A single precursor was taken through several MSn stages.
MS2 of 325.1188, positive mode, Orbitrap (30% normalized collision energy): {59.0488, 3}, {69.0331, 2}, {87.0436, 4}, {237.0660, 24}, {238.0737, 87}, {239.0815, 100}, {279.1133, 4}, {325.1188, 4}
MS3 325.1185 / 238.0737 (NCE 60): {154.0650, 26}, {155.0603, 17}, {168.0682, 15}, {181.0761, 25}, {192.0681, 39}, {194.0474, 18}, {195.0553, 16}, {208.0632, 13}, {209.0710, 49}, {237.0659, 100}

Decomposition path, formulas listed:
C18H17N2O4+, minus C4H7O2 gives C14H10N2O2+
1. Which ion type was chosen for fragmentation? [M+H]+
2. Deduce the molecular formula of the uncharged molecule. C18H16N2O4
3. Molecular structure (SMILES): c1c(C#N)cncc1-c1cc2c(cc1OC(C)(C)C(=O)O)OCC2
